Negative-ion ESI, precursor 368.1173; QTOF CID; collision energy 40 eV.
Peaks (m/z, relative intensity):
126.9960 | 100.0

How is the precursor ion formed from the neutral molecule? [M-H]-
Which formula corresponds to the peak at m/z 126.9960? C6H4ClO-
Which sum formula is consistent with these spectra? C20H20ClN3O2
Ring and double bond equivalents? 12
Can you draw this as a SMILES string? C1(Oc2ccccc2Cl)CCN(C(=O)CNc2ccc(C#N)cc2)CC1
